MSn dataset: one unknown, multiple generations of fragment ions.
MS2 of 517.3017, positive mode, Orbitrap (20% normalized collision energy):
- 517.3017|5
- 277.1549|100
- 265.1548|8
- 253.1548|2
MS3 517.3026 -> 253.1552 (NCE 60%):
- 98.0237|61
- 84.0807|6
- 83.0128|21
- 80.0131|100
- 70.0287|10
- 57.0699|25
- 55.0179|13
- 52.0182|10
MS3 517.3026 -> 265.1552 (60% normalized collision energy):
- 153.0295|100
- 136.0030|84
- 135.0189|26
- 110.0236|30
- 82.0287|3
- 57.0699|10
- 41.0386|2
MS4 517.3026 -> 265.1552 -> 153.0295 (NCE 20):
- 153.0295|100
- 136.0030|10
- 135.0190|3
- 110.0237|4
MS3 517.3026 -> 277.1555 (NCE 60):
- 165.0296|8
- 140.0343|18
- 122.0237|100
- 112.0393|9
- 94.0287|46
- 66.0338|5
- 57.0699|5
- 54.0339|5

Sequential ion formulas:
C27H41N4O6+ -(C14H20N2O3)-> C13H21N2O3+
C27H41N4O6+ -(C13H20N2O3)-> C14H21N2O3+
C27H41N4O6+ -(C12H20N2O3)-> C15H21N2O3+
Q: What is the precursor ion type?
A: [M+H]+
Q: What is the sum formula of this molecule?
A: C27H40N4O6
Q: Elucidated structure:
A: CCCCN1C(=O)C(=CC=CC2C(=O)N(CCCC)C(=O)N(CCCC)C2=O)C(=O)N(CCCC)C1=O
Q: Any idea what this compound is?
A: DiBAC4(3)
